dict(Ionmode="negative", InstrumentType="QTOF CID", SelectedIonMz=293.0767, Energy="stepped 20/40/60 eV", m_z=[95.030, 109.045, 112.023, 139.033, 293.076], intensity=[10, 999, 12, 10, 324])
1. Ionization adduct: [M-H]-
2. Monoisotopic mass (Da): 294.0838
3. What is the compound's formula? C14H15FN2O2S
4. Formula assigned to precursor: C14H14FN2O2S-
5. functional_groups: carboxylic acid, tertiary amine, benzene ring, thiazole, aryl fluoride
6. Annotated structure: c1(C(=O)O)cc(F)ccc1CN(C)Cc1scnc1C
7. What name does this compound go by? 5-fluoro-2-({methyl[(4-methyl-1,3-thiazol-5-yl)methyl]amino}methyl)benzoic acid
